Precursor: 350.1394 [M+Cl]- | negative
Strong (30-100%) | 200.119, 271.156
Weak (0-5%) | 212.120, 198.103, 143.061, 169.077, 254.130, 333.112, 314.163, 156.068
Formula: C16H21N5O2
Fragments: 271.156 C15H19N4O-, 212.120 C13H14N3-, 200.119 C12H14N3-, 198.103 C12H12N3-
Groups: amide; imide; tertiary amine; urea; benzene ring; piperidine; imidazole
Smiles: NC(=O)NC(=O)CCN1CCC(c2nc3ccccc3[nH]2)CC1
Instrument: Bruker timsTOF Pro 2
Collision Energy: stepped 20/40/60 eV
Ccs: 180.0
